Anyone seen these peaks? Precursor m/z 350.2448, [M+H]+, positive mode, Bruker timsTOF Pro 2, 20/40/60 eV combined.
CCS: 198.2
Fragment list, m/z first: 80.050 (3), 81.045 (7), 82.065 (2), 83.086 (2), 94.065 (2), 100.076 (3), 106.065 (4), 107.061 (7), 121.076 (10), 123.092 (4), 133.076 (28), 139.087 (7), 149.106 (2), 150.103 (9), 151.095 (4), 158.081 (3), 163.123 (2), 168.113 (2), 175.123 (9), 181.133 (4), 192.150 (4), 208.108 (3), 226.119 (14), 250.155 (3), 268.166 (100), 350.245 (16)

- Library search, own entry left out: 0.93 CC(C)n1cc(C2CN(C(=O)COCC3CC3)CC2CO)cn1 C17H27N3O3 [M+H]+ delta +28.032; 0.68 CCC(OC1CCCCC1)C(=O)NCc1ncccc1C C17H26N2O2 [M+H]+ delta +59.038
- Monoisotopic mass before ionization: 349.2365
- Which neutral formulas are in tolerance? C18H36ClNO3 (-2.4 ppm), C19H31N3O3 (+2.8 ppm), C17H33F2N3S (+3.4 ppm), C17H30F3N3O (+9.8 ppm); 17 CHNOPSFCl formulas within 10 ppm
- Suggest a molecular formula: C19H31N3O3
- Give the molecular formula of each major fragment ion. 268.166 C13H22N3O3+, 226.119 C10H16N3O3+, 175.123 C11H15N2+, 133.076 C8H9N2+, 121.076 C7H9N2+
- What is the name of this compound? 2-(cyclohexyloxy)-1-[(3S,4R)-3-(hydroxymethyl)-4-[1-(propan-2-yl)-1H-pyrazol-4-yl]pyrrolidin-1-yl]ethan-1-one
- Any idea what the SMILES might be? CC(C)n1cc(C2CN(C(=O)COC3CCCCC3)CC2CO)cn1
